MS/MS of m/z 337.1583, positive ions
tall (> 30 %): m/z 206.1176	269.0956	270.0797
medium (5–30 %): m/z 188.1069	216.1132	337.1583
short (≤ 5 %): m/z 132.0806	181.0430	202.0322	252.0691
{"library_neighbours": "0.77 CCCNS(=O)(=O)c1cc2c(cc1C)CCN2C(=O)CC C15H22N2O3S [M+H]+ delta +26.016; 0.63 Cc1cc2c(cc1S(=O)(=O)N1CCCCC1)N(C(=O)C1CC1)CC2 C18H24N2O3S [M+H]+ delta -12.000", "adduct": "[M+H]+", "formula": "C17H24N2O3S", "precursor_ion": "C17H25N2O3S+", "fragments": "269.0956 C12H17N2O3S+, 252.0691 C12H14NO3S+, 188.1069 C12H14NO+, 132.0806 C9H10N+", "smiles": "CCC(=O)N1CCc2cc(C)c(S(=O)(=O)NC3CCCC3)cc21", "name": "N-CYCLOPENTYL-5-METHYL-1-PROPANOYL-2,3-DIHYDRO-1H-INDOLE-6-SULFONAMIDE", "instrument": "Orbitrap ID-X", "collision_energy": "20% (normalized)"}
